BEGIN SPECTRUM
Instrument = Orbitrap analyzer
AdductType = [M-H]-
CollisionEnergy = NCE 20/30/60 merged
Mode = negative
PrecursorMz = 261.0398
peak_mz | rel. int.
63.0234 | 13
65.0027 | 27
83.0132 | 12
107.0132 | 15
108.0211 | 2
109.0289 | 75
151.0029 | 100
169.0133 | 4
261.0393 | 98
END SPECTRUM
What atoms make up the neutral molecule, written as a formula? C13H10O6
Substance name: Maclurin
Structure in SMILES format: O=C(c1ccc(O)c(O)c1)c1c(O)cc(O)cc1O
Found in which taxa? Garcinia assugu, Maclura tinctoria, Maclura pomifera, Garcinia multiflora, among others
